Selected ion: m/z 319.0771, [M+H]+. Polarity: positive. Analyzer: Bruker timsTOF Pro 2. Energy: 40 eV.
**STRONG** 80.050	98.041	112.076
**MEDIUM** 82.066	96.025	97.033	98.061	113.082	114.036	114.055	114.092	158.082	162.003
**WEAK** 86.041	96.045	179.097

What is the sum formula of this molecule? C12H15FN2O5S. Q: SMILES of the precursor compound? c1c(F)cncc1S(=O)(=O)N1CCCC1(COC)C(=O)O.
